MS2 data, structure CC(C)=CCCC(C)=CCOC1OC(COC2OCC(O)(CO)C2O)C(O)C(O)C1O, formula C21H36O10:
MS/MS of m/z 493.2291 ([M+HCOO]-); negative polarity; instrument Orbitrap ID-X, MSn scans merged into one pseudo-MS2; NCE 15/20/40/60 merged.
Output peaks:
59.0136 100
71.0136 39
89.0242 65
99.0086 17
101.0243 29
131.0348 16
149.0453 58
447.2213 55
